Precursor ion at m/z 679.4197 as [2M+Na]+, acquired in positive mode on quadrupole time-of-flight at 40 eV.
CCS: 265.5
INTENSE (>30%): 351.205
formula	C20H28N2O2
fragments	351.205 C20H28N2NaO2+
rdbe	8
